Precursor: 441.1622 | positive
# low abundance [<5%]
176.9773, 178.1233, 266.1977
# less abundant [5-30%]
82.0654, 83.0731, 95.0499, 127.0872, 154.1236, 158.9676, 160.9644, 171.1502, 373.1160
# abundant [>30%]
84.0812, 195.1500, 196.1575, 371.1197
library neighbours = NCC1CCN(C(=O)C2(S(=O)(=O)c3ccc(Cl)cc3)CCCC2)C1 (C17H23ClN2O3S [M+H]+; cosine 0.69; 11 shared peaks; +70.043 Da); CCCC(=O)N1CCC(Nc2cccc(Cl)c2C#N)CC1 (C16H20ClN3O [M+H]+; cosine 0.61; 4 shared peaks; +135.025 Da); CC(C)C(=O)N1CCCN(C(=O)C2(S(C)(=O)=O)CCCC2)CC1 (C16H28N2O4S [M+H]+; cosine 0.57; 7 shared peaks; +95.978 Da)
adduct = [M+H]+
formula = C21H29ClN2O4S
groups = amide; sulfone; benzene ring; piperidine; aryl chloride
smiles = c1cc(S(=O)(=O)C2(C(=O)NC3CCN(C(=O)C(C)C)CC3)CCCC2)ccc1Cl
instrument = Bruker timsTOF Pro 2
collision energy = 40 eV
ccs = 200.3
